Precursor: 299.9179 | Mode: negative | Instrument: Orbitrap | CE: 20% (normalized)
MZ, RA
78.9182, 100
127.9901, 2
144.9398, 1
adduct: [M-H]-
neutral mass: 300.9254
formula: C9H5BrClN3O2
fragments: 78.9182 Br-
class: Organoheterocyclic compounds > Pyridines and derivatives > Pyrazolylpyridines
smiles: c1(Cl)cccnc1-n1nc(Br)cc1C(=O)O
